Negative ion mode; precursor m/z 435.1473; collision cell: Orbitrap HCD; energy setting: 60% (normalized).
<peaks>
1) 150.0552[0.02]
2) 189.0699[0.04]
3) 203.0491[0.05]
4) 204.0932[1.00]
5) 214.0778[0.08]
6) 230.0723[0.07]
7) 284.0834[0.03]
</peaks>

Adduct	[M-H]-
Neutral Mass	436.1547
Formula	C23H21FN4O4
Smiles	CCc1c(-c2ccc(F)cc2)nn2c1NC(=O)C2CC(=O)Nc1ccccc1C(=O)OC
